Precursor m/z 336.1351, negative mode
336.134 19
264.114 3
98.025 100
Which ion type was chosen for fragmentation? [M-H]-. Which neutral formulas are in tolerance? C19H19N3O3 (-0.8 ppm), C14H22F3N3OS (-3.5 ppm), C19H19F4N (-8.9 ppm); 50 CHNOPSFCl formulas within 10 ppm. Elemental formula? C19H19N3O3. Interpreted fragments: 98.025 C4H4NO2-. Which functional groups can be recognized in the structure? amide, imide, benzene ring, pyridine. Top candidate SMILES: O=C(CCN1C(=O)CCC1=O)NC(c1ccccc1)c1ccccn1. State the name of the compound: 3-(2,5-dioxopyrrolidin-1-yl)-N-[phenyl(pyridin-2-yl)methyl]propanamide. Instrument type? Bruker timsTOF Pro 2. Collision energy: 20/40/60 eV combined. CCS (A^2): 180.0.
